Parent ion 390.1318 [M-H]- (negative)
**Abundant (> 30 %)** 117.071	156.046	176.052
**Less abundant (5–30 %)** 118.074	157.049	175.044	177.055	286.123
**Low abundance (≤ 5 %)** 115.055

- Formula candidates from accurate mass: C15H22FN3O8 (0.0 ppm), C21H20F3NO3 (-1.2 ppm), C11H18FN9O6 (+6.8 ppm), C14H17N9O5 (+9.7 ppm); 121 CHNOPSFCl formulas within 10 ppm
- Molecular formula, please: C21H20F3NO3
- What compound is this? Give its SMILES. O=C(O)C1CN(C(=O)c2ccccc2CCC(F)(F)F)CC1c1ccccc1
- Instrument: Bruker timsTOF Pro 2
- CE: 40 eV
- Collision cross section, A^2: 190.6
